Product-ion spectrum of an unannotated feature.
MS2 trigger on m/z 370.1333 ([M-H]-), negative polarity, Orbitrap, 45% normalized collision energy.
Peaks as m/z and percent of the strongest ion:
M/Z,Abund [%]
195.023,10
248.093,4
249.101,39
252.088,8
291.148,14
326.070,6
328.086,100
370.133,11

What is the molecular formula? C18H21N5O2S
Identify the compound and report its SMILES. Cc1ncc(-c2ccnc(Nc3ccc(S(C)(=O)=O)cc3)n2)n1C(C)C
